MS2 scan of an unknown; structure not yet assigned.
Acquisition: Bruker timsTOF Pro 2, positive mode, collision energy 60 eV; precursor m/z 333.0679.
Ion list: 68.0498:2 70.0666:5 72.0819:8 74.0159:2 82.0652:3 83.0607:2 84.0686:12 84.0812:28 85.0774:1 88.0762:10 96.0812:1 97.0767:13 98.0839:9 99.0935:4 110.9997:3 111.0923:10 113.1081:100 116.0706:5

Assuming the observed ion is [M+H]+, M is 333.0679 - 1.0073 = 332.0606 Da.
Accurate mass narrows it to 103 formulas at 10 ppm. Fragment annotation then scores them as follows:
C13H15Cl2FN4O -0.2 ppm, 100%
C11H16N4O4S2 -2.0 ppm, 100%
C13H17ClN2O4S +2.6 ppm, 100%
C12H17N2O5PS +3.1 ppm, 100%
Peak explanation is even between C13H17ClN2O4S and C11H16N4O4S2. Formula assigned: C13H17ClN2O4S (+2.6 ppm, RDBE 6).
Which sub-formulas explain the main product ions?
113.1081 C6H13N2+, loss of C7H5ClO4S
111.0923 C6H11N2+, loss of C7H7ClO4S
98.0839 C5H10N2+, loss of C8H8ClO4S
97.0767 C5H9N2+, loss of C8H9ClO4S
88.0762 C4H10NO+, loss of C9H8ClNO3S
84.0812 C5H10N+, loss of C8H8ClNO4S
84.0686 C4H8N2+, loss of C9H10ClO4S
Substructure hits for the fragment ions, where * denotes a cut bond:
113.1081 *C(C)N1CCN(*)CC1
111.0923 *C(C)N1CCN(*)CC1
84.0686 *N1CCN(*)CC1
The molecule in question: 2-[4-(4-chlorobenzenesulfonyl)piperazin-1-yl]propanoic acid (C13H17ClN2O4S), SMILES CC(C(=O)O)N1CCN(S(=O)(=O)c2ccc(Cl)cc2)CC1.
